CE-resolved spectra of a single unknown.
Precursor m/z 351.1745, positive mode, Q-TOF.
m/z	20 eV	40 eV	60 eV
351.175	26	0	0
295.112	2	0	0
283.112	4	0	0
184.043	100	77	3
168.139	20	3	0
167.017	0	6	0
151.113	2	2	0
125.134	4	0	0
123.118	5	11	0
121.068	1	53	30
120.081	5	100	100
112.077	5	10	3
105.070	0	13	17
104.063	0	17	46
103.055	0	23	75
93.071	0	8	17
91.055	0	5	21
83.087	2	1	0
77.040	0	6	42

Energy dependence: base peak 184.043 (C8H10NO2S+) at low CE -> 120.081 (C8H10N+) at high CE.
ADDUCT: [M+H]+
FRAGMENTS: 184.043 C8H10NO2S+; 168.139 C10H18NO+; 123.118 C9H15+; 120.081 C8H10N+; 105.070 C8H9+; 104.063 C8H8+; 103.055 C8H7+; 93.071 C7H9+
FORMULA: C18H26N2O3S
SMILES: CC(C)=CC1C(C(=O)NC(C)c2ccc(S(N)(=O)=O)cc2)C1(C)C
NAME: 2,2-dimethyl-3-(2-methylprop-1-en-1-yl)-N-[1-(4-sulfamoylphenyl)ethyl]cyclopropane-1-carboxamide
